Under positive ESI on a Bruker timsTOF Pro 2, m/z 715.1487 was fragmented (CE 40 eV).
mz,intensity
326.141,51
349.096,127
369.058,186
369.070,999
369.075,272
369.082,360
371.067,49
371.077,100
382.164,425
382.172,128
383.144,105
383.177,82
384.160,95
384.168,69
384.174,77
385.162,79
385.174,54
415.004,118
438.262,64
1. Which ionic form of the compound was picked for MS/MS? [2M+Na]+
2. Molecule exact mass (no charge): 346.0810
3. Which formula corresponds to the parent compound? C17H18N2O2S2
